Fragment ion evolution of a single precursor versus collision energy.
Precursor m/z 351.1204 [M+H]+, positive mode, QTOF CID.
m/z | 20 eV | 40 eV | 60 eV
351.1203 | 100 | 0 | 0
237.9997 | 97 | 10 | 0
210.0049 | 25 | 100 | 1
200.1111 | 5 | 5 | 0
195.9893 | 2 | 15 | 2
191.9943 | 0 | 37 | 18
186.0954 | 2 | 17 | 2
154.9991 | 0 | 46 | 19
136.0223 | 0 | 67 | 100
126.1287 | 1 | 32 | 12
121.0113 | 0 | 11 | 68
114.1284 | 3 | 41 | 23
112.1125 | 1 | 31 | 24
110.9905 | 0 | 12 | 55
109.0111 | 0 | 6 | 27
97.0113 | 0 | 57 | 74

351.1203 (C17H23N2O2S2+) rules the low-energy spectrum, and 136.0223 (C7H6NS+) rules the high-energy one.
formula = C17H22N2O2S2
smiles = O=C(CSCc1cc(-c2cccs2)on1)N1CCCC(C)CC1
name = 1-(4-methylazepan-1-yl)-2-({[5-(thiophen-2-yl)-1,2-oxazol-3-yl]methyl}sulfanyl)ethan-1-one
